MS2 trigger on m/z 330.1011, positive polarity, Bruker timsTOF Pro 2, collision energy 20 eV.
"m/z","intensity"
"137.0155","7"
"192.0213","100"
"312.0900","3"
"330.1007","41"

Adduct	[M+H]+
Formula	C17H16ClN3O2
Fragments	312.0900 C17H15ClN3O+; 192.0213 C10H7ClNO+
Neutral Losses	H2O (water) to 312.0900
Smiles	OC1CCc2cnn(Cc3ncc(-c4cccc(Cl)c4)o3)c2C1
